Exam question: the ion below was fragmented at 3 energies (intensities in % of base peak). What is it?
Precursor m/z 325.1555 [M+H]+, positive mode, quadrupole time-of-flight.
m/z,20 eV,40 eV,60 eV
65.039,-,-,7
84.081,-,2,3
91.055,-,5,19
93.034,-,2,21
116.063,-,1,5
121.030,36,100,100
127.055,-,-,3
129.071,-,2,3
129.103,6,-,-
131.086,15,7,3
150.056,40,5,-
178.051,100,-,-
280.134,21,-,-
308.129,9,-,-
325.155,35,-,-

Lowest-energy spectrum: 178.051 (C9H8NO3+) on top. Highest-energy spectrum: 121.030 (C7H5O2+) on top.
1. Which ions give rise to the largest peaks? 280.134 C18H18NO2+, 178.051 C9H8NO3+, 150.056 C8H8NO2+, 131.086 C10H11+, 121.030 C7H5O2+, 93.034 C6H5O+, 91.055 C7H7+
2. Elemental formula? C19H20N2O3
3. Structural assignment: NC(=O)COc1ccccc1C(=O)NC1CC(c2ccccc2)C1
